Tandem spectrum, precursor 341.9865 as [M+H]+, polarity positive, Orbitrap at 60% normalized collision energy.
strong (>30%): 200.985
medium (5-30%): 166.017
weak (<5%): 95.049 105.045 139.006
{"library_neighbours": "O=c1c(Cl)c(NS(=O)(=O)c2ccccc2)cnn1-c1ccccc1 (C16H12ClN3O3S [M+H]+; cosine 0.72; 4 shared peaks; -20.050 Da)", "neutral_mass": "340.9793", "formula": "C13H9Cl2N3O2S", "fragments": "166.017 C7H5ClN3+", "smiles": "O=S(=O)(Nc1nc2cc(Cl)c(Cl)cc2[nH]1)c1ccccc1"}
